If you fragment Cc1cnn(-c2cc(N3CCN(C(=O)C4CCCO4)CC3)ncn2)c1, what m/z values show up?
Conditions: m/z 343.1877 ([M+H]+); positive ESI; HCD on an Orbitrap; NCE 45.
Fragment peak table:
mass=41.0385;height=3 <C3H5+>,
mass=43.0540;height=6 <C3H7+>,
mass=71.0487;height=100 <C4H7O+>,
mass=202.1085;height=26 <C10H12N5+>,
mass=228.1250;height=3 <C12H14N5+>,
mass=245.1510;height=57 <C12H17N6+>,
mass=343.1870;height=9 <C17H23N6O2+>
